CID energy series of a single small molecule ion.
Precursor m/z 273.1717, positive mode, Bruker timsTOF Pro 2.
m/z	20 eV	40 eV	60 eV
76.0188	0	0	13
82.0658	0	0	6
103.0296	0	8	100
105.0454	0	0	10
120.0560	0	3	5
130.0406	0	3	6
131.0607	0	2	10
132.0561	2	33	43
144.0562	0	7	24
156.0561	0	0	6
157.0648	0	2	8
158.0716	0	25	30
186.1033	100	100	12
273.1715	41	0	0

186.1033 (C11H12N3+) rules the low-energy spectrum, and 103.0296 (C6H3N2+) rules the high-energy one.
adduct	[M+H]+
fragments	186.1033 C11H12N3+; 158.0716 C9H8N3+; 144.0562 C8H6N3+; 132.0561 C7H6N3+; 131.0607 C8H7N2+; 105.0454 C6H5N2+; 103.0296 C6H3N2+; 76.0188 C5H2N+
formula	C15H20N4O
smiles	N#Cc1cccc(N2CCCC2CN2CCOCC2)n1
